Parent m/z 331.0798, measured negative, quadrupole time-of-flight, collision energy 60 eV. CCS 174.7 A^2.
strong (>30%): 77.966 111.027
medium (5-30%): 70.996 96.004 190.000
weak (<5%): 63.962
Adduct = [M-H]-
Formula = C13H20N2O4S2
Smiles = Cc1cc(S(=O)(=O)NC2CCN(CC(=O)O)CC2)sc1C
